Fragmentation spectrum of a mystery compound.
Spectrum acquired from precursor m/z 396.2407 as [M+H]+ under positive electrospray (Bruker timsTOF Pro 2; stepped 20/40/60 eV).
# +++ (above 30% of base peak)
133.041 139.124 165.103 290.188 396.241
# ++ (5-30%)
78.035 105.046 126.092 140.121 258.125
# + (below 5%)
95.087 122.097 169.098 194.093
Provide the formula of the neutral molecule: C22H29N5O2. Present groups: amide; nitrile; piperidine. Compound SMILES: C1CCCC(c2noc(CC3CCCN(C(=O)c4cc(C#N)cn4C)C3)n2)CC1. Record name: 5-{3-[(3-cycloheptyl-1,2,4-oxadiazol-5-yl)methyl]piperidine-1-carbonyl}-1-methyl-1H-pyrrole-3-carbonitrile.
